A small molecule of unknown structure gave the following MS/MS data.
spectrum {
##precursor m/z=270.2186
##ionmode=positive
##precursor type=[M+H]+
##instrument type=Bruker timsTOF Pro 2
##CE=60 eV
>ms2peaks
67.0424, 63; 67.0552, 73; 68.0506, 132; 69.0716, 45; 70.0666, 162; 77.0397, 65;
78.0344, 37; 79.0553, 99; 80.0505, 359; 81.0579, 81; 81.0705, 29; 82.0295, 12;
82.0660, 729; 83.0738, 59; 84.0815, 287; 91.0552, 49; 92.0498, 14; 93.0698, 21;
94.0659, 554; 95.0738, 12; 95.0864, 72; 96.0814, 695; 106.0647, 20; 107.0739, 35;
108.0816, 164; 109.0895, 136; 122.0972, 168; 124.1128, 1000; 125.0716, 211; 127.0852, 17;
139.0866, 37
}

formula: C14H27N3O2
smiles: C=CCN1CCC(NC(=O)NC(CO)C(C)C)CC1
